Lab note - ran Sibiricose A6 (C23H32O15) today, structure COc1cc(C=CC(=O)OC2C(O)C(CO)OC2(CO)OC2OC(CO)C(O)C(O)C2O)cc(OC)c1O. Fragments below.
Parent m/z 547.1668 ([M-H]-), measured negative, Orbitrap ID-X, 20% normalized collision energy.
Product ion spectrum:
- 205.0498 | 1.00 <C11H9O4->
- 223.0604 | 0.15 <C11H11O5->
- 341.1078 | 0.06 <C12H21O11->
- 367.1028 | 0.02 <C17H19O9->
- 547.1684 | 0.10
